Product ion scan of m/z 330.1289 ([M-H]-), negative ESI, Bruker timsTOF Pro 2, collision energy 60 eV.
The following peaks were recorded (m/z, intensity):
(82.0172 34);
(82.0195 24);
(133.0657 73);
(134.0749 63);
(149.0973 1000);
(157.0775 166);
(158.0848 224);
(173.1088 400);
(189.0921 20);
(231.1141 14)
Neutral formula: C17H21N3O2S. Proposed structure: Cc1ccc(C(C)C)c(OCC(=O)Nc2nnc(C3CC3)s2)c1.
